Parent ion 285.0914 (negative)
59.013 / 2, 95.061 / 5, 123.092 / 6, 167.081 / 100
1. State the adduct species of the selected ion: [M-H]-
2. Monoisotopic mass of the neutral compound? 286.0987
3. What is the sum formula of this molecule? C12H18N2O4S
4. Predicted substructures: carboxylic acid; sulfone; pyrazole
5. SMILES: Cc1nn(C2CCS(=O)(=O)C2)c(C)c1CCC(=O)O
6. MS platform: Orbitrap ID-X
7. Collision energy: 30% (normalized)
